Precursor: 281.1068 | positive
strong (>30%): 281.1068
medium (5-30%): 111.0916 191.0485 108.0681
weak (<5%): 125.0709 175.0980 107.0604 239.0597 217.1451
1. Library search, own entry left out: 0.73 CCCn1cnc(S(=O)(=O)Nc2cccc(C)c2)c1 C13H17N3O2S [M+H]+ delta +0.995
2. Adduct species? [M+H]+
3. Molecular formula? C12H16N4O2S
4. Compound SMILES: CC(C)n1cnc(S(=O)(=O)N(C)c2cccnc2)c1
5. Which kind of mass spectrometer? Orbitrap ID-X
6. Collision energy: NCE 20
